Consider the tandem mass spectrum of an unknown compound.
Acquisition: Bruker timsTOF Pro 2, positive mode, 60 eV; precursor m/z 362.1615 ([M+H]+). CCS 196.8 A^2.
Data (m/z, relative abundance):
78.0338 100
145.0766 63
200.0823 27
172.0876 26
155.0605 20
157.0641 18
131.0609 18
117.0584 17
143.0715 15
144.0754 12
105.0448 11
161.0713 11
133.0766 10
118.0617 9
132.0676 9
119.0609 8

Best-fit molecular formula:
C20H19N5O2
Best-matching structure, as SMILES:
CCc1nc2cc(NC(=O)c3cnn(-c4ccccn4)c3CC)ccc2o1
